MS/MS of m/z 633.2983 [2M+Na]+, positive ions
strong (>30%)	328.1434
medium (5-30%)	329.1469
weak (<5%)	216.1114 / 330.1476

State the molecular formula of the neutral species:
C16H20FN3O2
Rings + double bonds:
8
Best-matching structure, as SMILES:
CCC(CNC(=O)c1cc(C)n(C)n1)Oc1ccccc1F
Instrument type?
Bruker timsTOF Pro 2
CE:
40 eV
Collision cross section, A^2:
255.5
